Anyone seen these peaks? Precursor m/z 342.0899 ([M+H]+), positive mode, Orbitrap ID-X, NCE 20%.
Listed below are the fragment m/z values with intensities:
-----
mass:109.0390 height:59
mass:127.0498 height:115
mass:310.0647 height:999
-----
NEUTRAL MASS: 341.0834
PRECURSOR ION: C17H16N3O3S+
FRAGMENTS: 310.0647 C16H12N3O2S+, 109.0390 C5H5N2O+
NEUTRAL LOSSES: CH4O (methanol) to 310.0647
FORMULA: C17H15N3O3S
RDBE: 12
GROUPS: ester; amide; methoxy; benzene ring; thiophene; pyrazole
SMILES: n1(C)ccc(C(=O)Nc2cc(-c3ccccc3)sc2C(=O)OC)n1
